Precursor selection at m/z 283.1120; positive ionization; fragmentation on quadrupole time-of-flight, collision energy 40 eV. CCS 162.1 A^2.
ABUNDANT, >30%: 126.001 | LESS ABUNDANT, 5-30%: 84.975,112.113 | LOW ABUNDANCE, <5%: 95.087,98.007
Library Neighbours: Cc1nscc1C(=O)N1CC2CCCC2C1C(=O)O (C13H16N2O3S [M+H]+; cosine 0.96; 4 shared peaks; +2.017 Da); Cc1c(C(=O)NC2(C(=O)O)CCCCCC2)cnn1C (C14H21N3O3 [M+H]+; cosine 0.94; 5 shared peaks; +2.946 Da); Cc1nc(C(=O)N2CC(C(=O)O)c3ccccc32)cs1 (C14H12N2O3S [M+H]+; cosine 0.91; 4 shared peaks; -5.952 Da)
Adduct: [M+H]+
Neutral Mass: 282.1038
Candidate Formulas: C13H18N2O3S (+3.2 ppm), C16H14F4 (+5.5 ppm), C11H15FN6S (-5.6 ppm), C8H16F2N6OS (-9.6 ppm); 31 CHNOPSFCl formulas within 10 ppm
Formula: C13H18N2O3S
Name: 1-(3-methyl-1,2-thiazole-4-amido)cycloheptane-1-carboxylic acid
Smiles: Cc1nscc1C(=O)NC1(C(=O)O)CCCCCC1
